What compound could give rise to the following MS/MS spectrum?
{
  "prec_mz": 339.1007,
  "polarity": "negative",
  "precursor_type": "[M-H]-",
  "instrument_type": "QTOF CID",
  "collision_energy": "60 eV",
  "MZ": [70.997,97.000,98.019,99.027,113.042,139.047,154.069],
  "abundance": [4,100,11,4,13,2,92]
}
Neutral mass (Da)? 340.1091
What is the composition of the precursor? C13H21F2N2O2S2-
Which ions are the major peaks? 154.069 C8H12NS-
What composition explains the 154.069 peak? C8H12NS-
Neutral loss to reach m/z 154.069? C5H9F2NO2S
What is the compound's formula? C13H22F2N2O2S2
Total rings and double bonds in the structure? 3
Which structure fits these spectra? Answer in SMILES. CC(F)(F)CCS(=O)(=O)NCCc1nc(C(C)(C)C)cs1
